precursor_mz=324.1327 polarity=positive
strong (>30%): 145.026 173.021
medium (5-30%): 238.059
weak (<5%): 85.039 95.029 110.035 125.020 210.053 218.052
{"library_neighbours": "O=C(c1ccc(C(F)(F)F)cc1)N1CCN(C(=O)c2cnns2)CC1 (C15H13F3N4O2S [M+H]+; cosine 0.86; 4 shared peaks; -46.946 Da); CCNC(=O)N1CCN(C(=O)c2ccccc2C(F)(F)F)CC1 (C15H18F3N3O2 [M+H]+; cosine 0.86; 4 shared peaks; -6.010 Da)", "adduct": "[M+H]+", "neutral_mass": "323.1245", "formula": "C16H16F3N3O", "smiles": "O=C(Nc1ccnn1C1CCCC1)c1ccc(C(F)(F)F)cc1", "instrument": "Bruker timsTOF Pro 2", "collision_energy": "60 eV", "ccs": "177.3"}
